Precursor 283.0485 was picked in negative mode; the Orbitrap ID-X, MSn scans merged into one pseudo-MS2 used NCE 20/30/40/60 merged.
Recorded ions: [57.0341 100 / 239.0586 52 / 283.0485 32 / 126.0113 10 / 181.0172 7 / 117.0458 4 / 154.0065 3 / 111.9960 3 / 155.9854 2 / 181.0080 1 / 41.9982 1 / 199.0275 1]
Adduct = [M-H]-
Neutral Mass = 284.0564
Precursor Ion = C12H12ClN2O4-
Fragments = 239.0586 C11H12ClN2O2-, 181.0172 C8H6ClN2O-, 57.0341 C3H5O-
Neutral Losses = CO2 (carbon dioxide) to 239.0586
Formula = C12H13ClN2O4
Rdbe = 7
Groups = carboxylic acid; amide; pyridine; morpholine; aryl chloride
Name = 2-[4-(5-chloropyridine-2-carbonyl)morpholin-3-yl]acetic acid
Smiles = O=C(O)CC1COCCN1C(=O)c1ccc(Cl)cn1
